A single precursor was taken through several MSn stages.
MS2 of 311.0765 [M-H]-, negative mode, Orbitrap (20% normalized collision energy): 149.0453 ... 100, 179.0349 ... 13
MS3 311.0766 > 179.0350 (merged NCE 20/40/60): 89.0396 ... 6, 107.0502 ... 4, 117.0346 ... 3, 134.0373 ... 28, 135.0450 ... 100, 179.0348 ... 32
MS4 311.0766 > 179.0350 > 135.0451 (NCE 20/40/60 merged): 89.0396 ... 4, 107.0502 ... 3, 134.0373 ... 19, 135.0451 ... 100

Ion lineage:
C14H15O8- -(C5H8O4)-> C9H7O4- -(CO2)-> C8H7O2-
1. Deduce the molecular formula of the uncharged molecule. C14H16O8
2. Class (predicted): Hydroxycinnamic acids and derivatives
3. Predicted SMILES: CC(OC(=O)C=Cc1ccc(O)c(O)c1)(C(=O)O)C(O)CO
4. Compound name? (2S,3S)-2-[(E)-3-(3,4-dihydroxyphenyl)prop-2-enoyl]oxy-3,4-dihydroxy-2-methylbutanoic acid
5. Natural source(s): Bidens pilosa
